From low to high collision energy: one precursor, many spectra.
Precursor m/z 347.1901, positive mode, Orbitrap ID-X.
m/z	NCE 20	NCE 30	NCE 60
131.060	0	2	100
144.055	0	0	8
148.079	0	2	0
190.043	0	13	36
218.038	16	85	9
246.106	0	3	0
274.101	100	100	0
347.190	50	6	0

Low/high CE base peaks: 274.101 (C14H16N3OS+) / 131.060 (C8H7N2+).
1. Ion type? [M+H]+
2. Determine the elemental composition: C18H26N4OS
3. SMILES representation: CCCCNc1nc(SCC(=O)NC(C)CC)nc2ccccc12
